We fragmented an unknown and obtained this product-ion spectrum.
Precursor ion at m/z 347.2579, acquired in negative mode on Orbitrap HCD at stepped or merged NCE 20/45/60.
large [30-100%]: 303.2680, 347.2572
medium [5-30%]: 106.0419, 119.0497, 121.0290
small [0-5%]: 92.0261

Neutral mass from [M-H]-: 347.2579 + 1.0073 = 348.2652 Da.
Within 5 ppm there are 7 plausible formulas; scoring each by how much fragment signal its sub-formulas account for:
C15H33FN6O2 +0.8 ppm, 18%
C20H38F2S -3.0 ppm, 0%
C22H36O3 -3.6 ppm, 100%
C18H32N6O +4.1 ppm, 22%
Evidence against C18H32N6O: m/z 303.2680 is matched only by C21H35O- from C22H36O3.
Looks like C22H36O3 is the answer: fragments fit, -3.6 ppm, RDBE 5.
The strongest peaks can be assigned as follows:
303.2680 C21H35O-, loss of carbon dioxide (CO2)
121.0290 C7H5O2-, loss of C15H30O
119.0497 C8H7O-, loss of C14H28O2
106.0419 C7H6O-, loss of C15H29O2
92.0261 C6H4O-, loss of C16H31O2
Structural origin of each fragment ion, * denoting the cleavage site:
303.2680 *c1c(O)cccc1CCCCCCCCCCCCCCC
119.0497 *CCc1cccc(O)c1*
106.0419 *Cc1cccc(O)c1*
92.0261 *c1cccc(O)c1*
The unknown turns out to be Anacardic acid; its formula is C22H36O3 and its SMILES is CCCCCCCCCCCCCCCc1cccc(O)c1C(=O)O.
Where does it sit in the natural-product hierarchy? Polyketides; Aromatic polyketides
Natural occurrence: Anacardium occidentale, Ginkgo biloba, among others
